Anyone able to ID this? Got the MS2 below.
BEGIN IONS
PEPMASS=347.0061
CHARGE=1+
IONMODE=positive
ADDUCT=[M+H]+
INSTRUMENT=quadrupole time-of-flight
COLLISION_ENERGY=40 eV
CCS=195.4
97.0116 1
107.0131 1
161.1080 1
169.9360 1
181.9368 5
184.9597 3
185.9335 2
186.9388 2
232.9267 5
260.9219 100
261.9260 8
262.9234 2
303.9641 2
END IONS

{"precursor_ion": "C12H16BrN2O3S+", "fragments": "260.9219 C8H6BrO3S+; 232.9267 C7H6BrO2S+; 181.9368 C7H3BrO+", "formula": "C12H15BrN2O3S", "smiles": "c1(S(C)(=O)=O)ccc(Br)c(C(=O)N2CCNCC2)c1", "name": "1-(2-bromo-5-methanesulfonylbenzoyl)piperazine"}
